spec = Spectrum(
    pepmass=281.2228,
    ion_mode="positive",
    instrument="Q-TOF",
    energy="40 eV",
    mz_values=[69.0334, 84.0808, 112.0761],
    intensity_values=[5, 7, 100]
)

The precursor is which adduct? [M+H]+. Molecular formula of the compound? C16H28N2O2. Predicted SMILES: O=C1CCCN1CCN1CCOC(C2CCCCC2)C1.
